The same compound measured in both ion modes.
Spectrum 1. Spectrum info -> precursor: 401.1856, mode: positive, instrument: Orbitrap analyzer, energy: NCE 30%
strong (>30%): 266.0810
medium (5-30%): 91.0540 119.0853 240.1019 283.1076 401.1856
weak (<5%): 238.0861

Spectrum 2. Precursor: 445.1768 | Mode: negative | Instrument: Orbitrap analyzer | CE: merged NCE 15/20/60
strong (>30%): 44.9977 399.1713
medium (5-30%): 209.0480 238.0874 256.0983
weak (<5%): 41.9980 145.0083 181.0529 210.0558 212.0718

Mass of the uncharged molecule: 400.1783 from 401.1856 as [M+H]+; 400.1786 from 445.1768 as [M+HCOO]-.
formula	C25H24N2O3
fragments	from the [M+HCOO]- precursor, 399.1713 C25H23N2O3-; 238.0874 C15H12NO2-; 209.0480 C13H7NO2-
smiles	CCN1C(=O)c2ccccc2Oc2ccc(C(=O)NCC(C)c3ccccc3)cc21
name	10-ETHYL-11-OXO-N-(2-PHENYLPROPYL)-10,11-DIHYDRODIBENZO[B,F][1,4]OXAZEPINE-8-CARBOXAMIDE
